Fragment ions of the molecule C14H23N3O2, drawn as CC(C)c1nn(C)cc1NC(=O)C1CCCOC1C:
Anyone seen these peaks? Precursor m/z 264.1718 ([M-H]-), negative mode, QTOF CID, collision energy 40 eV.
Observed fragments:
#mass	Abund (%)	Ion
95.025	11.5
97.065	2.6	C6H9O-
134.072	3.5	C7H8N3-
150.067	100.0	C7H8N3O-
164.083	11.2	C8H10N3O-
204.116	2.8	C11H14N3O-
234.160	17.9	C13H20N3O-
264.173	12.2	C14H22N3O2-
